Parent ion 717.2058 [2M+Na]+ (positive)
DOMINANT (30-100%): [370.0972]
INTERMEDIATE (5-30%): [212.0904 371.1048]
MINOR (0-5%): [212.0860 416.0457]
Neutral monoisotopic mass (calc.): 347.1081
Which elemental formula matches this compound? C17H15F2N3O3
State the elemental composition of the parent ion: C34H30F4N6NaO6+
Give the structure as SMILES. OC1CC(c2cc(F)ccc2F)N(Cc2nnc(-c3ccco3)o2)C1
Instrument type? Bruker timsTOF Pro 2
Energy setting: 60 eV
CCS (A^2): 244.1
